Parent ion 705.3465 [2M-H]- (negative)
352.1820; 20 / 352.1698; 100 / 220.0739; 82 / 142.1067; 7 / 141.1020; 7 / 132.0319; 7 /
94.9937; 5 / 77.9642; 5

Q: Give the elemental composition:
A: C17H27N3O3S
Q: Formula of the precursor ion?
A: C34H53N6O6S2-
Q: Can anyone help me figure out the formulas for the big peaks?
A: 352.1698 C17H26N3O3S-, 141.1020 C7H13N2O-, 77.9642 NO2S-
Q: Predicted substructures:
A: amide, sulfonamide, benzene ring, piperidine
Q: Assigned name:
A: N-methyl-N-[1-(2-methylphenyl)propan-2-yl]-1-sulfamoylpiperidine-4-carboxamide
Q: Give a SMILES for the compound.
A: Cc1ccccc1CC(C)N(C)C(=O)C1CCN(S(N)(=O)=O)CC1
Q: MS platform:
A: Bruker timsTOF Pro 2
Q: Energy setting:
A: 60 eV
Q: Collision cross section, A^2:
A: 265.2
